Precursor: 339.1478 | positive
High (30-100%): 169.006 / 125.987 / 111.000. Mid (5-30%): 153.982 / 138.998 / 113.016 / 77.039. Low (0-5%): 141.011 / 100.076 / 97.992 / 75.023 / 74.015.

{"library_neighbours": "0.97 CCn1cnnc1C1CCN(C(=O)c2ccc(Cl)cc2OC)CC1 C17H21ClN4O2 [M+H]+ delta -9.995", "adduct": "[M+H]+", "candidate_formulas": "C17H23ClN2O3 (+2.4 ppm), C12H20F6N2O2 (-7.0 ppm), C17H26Cl2F2 (+7.6 ppm), C21H23O2P (-9.0 ppm); 54 CHNOPSFCl formulas within 10 ppm", "formula": "C17H23ClN2O3", "fragments": "169.006 C8H6ClO2+; 153.982 C7H3ClO2+; 125.987 C6H3ClO+; 113.016 C6H6Cl+; 111.000 C6H4Cl+; 97.992 C5H3Cl+; 77.039 C6H5+; 75.023 C6H3+", "diagnostic_ions": "100.076 = methylene-morpholinium; 77.039 = phenyl", "smiles": "C1CN(CC2CCN(C(=O)c3ccc(Cl)cc3OC)C2)CCO1", "instrument": "Bruker timsTOF Pro 2", "collision_energy": "60 eV", "ccs": "175.9"}
